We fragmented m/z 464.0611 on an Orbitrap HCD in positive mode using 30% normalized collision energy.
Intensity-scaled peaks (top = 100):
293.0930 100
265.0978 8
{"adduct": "[M+H]+", "formula": "C23H18BrN3O3", "smiles": "Cc1cc(C=C(C#N)C(=O)Nc2cccc(Br)c2)c(C)n1-c1ccc(C(=O)O)cc1"}
